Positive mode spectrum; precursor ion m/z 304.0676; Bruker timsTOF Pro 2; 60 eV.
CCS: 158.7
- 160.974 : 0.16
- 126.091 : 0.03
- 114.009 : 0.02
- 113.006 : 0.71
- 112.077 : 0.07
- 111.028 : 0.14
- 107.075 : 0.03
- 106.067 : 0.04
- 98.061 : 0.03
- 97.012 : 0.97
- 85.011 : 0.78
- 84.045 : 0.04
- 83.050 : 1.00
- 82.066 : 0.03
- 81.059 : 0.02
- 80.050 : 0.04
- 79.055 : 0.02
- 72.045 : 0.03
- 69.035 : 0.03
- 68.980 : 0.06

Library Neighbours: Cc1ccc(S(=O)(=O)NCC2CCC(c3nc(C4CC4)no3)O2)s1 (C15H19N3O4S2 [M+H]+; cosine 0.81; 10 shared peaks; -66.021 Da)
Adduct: [M+H]+
Formula: C12H17NO4S2
Precursor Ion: C12H18NO4S2+
Fragments: 160.974 C5H5O2S2+; 112.077 C6H10NO+; 97.012 C5H5S+; 85.011 C4H5S+; 83.050 C5H7O+
Smiles: Cc1csc(S(=O)(=O)N2CCOCC23CCOC3)c1
Name: 6-[(4-methylthiophen-2-yl)sulfonyl]-2,9-dioxa-6-azaspiro[4.5]decane
